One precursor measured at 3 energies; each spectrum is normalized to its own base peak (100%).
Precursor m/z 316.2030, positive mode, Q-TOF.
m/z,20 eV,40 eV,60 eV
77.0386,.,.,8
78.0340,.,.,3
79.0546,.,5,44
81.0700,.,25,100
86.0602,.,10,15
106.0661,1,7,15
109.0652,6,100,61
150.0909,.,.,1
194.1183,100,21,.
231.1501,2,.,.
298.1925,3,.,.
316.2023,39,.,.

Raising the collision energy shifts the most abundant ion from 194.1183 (C11H16NO2+) to 81.0700 (C6H9+).
Question: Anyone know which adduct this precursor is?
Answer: [M+H]+
Question: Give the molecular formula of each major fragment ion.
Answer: 194.1183 C11H16NO2+, 109.0652 C7H9O+, 106.0661 C7H8N+, 86.0602 C4H8NO+, 81.0700 C6H9+, 79.0546 C6H7+
Question: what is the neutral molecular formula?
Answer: C18H25N3O2
Question: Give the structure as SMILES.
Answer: O=C(NCCc1ccccn1)C1CCCCC1N1CCCC1=O
